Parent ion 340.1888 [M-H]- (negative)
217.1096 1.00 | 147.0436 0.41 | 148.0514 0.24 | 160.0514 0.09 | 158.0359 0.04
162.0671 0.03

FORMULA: C17H23N7O
SMILES: CC(C)c1n[nH]c(CN2CCN(c3cccc4[nH]c(=O)[nH]c34)CC2)n1
INSTRUMENT: Orbitrap ID-X
COLLISION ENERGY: 60% (normalized)
